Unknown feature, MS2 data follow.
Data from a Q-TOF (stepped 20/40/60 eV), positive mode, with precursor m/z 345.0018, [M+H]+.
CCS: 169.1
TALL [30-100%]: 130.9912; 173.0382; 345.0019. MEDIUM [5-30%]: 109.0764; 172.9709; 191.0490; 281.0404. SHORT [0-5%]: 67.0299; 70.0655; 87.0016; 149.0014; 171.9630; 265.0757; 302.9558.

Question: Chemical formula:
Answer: C11H13BrN4O2S
Question: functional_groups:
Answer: aniline nitrogen; sulfonamide; pyridine; imidazole; aryl bromide
Question: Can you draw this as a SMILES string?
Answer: CC(C)n1cnc(S(=O)(=O)Nc2cc(Br)ccn2)c1
